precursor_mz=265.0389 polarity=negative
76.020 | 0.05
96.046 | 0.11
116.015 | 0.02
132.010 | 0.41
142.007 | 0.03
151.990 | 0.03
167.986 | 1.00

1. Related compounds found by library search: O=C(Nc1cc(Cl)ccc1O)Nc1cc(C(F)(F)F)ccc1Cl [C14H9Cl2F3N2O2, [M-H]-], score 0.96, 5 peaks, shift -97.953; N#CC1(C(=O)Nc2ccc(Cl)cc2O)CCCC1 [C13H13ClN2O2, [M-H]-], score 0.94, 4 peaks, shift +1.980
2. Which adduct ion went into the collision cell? [M-H]-
3. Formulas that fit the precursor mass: C12H11ClN2O3 (+1.3 ppm), C8H12F2N4S2 (-3.6 ppm), C9H15Cl2F3O (+3.7 ppm); 40 CHNOPSFCl formulas within 10 ppm
4. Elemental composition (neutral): C12H11ClN2O3
5. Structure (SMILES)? Cc1nc(C)c(C(=O)Nc2ccc(Cl)cc2O)o1
6. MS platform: Bruker timsTOF Pro 2
7. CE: 40 eV
8. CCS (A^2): 160.0
